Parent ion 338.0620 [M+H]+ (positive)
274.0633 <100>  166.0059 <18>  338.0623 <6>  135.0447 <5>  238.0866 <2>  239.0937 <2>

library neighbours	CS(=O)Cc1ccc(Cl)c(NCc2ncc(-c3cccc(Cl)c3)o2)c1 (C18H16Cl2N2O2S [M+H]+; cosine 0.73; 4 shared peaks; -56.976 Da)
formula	C16H16ClNO3S
diagnostic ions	135.0447 = methylenedioxybenzyl or methoxybenzoyl
smiles	COc1ccc(C(=O)Nc2ccc(Cl)c(CS(C)=O)c2)cc1
instrument	Bruker timsTOF Pro 2
collision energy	20 eV
ccs	173.1
